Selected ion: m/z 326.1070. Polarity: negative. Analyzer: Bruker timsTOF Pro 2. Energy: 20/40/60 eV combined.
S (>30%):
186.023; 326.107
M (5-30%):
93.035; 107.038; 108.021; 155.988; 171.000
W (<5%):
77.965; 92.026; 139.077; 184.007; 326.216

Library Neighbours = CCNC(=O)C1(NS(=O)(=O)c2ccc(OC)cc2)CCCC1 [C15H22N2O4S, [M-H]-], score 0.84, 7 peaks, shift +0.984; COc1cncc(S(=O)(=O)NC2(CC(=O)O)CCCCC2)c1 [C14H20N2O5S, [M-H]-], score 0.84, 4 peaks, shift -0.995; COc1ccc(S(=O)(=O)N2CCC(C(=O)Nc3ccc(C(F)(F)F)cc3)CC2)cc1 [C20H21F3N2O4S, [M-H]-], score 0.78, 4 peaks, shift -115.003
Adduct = [M-H]-
Neutral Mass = 327.1140
Formula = C15H21NO5S
Smiles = COc1ccc(S(=O)(=O)NCC2CCC(C(=O)O)CC2)cc1
